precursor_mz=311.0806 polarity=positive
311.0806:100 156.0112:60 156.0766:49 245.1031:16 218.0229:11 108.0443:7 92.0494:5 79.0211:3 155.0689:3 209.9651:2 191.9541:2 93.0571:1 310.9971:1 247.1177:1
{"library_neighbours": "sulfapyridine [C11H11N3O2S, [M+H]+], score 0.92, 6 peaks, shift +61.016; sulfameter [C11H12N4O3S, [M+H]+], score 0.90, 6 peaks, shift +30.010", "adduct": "[M+H]+", "formula": "C12H14N4O4S", "fragments": "218.0229 C6H8N3O4S+, 156.0766 C6H10N3O2+, 156.0112 C6H6NO2S+", "class": "Benzene and substituted derivatives / Benzenesulfonamides", "smiles": "COc1cc(NS(=O)(=O)c2ccc(N)cc2)nc(OC)n1", "name": "sulfadimethoxine", "instrument": "Orbitrap ID-X", "collision_energy": "20% (normalized)"}
